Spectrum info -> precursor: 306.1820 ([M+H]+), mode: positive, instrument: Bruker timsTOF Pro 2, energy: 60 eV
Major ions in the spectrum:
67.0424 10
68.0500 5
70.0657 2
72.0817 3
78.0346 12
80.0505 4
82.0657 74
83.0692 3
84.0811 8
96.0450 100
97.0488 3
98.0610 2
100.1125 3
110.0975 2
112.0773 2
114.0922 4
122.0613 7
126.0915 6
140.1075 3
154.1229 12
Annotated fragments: 154.1229 C9H16NO+; 96.0450 C5H6NO+; 82.0657 C5H8N+; 78.0346 C5H4N+; 67.0424 C4H5N+
What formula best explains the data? C16H23N3O3
Functional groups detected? amide, secondary amine, pyridine, morpholine, pyrrolidine
What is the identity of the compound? 1-{7-methyl-6-oxa-2,9-diazaspiro[4.5]decan-9-yl}-2-(pyridin-3-yloxy)propan-1-one
Connectivity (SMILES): CC1CN(C(=O)C(C)Oc2cccnc2)CC2(CCNC2)O1
